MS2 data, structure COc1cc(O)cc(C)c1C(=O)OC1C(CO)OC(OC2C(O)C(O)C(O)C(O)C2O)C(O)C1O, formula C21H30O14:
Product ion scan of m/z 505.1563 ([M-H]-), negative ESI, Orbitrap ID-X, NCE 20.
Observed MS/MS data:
505.1566 <54>
341.1073 <90>
323.0979 <64>
181.0504 <999>
179.0557 <51>
137.0605 <48>
